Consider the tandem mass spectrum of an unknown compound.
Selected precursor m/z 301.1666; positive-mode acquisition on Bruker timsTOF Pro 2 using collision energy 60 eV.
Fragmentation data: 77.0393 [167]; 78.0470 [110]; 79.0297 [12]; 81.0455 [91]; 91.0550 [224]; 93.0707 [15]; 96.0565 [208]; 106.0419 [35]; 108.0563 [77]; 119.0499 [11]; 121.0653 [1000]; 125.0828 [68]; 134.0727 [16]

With [M+H]+ as the ion type, we get M = 301.1666 - 1.0073 = 300.1593.
Formula: C16H20N4O2, +2.3 ppm, RDBE 9 (one of 25 candidates at 10 ppm).
Interpretation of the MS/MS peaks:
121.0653 C8H9O+, loss of C8H12N4O; methoxybenzyl
96.0565 C4H6N3+, loss of C12H15NO2
91.0550 C7H7+, loss of C9H14N4O2; benzyl/tropylium
78.0470 C6H6+, loss of C10H15N4O2
77.0393 C6H5+, loss of C10H16N4O2; phenyl
Substructures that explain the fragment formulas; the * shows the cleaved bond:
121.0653 *Cc1ccc(OC)cc1
96.0565 *c1nccc(N)n1
91.0550 *Cc1ccc(*)cc1
78.0470 *c1ccc(*)cc1
Annotated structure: N-[(4-aminopyrimidin-2-yl)methyl]-3-(4-methoxyphenyl)-2-methylpropanamide (C16H20N4O2), COc1ccc(CC(C)C(=O)NCc2nccc(N)n2)cc1
